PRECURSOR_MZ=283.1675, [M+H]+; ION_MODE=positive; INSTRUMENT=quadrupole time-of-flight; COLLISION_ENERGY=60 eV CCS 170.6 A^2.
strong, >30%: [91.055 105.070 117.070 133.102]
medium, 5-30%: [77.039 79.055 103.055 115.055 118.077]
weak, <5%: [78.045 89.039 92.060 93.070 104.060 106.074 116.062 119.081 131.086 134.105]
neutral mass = 282.1593
precursor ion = C15H19N6+
fragments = 133.102 C10H13+; 117.070 C9H9+; 115.055 C9H7+; 105.070 C8H9+; 91.055 C7H7+
diagnostic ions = 91.055 = benzyl/tropylium; 77.039 = phenyl
formula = C15H18N6
rdbe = 10
groups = aniline nitrogen, benzene ring, imidazole, pyrimidine
smiles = CC(C)c1cccc(Cn2cnc3c(N)nc(N)nc32)c1
